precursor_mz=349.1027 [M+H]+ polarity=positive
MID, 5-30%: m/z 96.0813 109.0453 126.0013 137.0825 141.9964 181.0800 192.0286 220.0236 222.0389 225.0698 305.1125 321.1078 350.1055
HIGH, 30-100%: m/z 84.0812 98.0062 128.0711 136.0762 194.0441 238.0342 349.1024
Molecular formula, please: C17H17FN2O3S
Fragment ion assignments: 305.1125 C16H18FN2OS+; 220.0236 C11H7FNOS+; 194.0441 C10H9FNS+; 192.0286 C10H7FNS+; 128.0711 C6H10NO2+; 109.0453 C7H6F+; 98.0062 C4H4NS+; 84.0812 C5H10N+
Which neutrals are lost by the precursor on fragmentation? CO2 (carbon dioxide) to 305.1125
Identify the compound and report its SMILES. O=C(O)C1CCCCN1C(=O)c1cnc(Cc2ccc(F)cc2)s1
MS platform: Bruker timsTOF Pro 2
Collision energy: 40 eV
Collision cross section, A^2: 185.3
